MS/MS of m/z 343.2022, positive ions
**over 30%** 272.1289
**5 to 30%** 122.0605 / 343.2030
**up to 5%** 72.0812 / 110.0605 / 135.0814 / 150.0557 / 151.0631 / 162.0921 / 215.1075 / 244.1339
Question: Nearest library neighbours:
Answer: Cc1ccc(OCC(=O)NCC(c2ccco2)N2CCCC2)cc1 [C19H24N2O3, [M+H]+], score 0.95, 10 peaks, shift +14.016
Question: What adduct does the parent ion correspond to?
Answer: [M+H]+
Question: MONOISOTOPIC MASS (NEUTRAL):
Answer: 342.1943
Question: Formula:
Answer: C20H26N2O3
Question: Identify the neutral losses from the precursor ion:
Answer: C4H9N (pyrrolidine) to 272.1289
Question: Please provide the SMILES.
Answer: CCc1ccc(OCC(=O)NCC(c2ccco2)N2CCCC2)cc1
Question: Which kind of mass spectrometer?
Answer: Bruker timsTOF Pro 2
Question: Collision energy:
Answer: 20 eV
Question: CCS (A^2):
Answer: 189.0
